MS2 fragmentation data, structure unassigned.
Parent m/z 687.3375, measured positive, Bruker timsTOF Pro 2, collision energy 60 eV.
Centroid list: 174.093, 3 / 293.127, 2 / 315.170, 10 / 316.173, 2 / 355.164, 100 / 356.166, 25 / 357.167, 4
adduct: [2M+Na]+
formula: C18H24N2O4
smiles: CNC(=O)C1(COC)CCCN1C(=O)c1ccc2c(c1)CC(C)O2
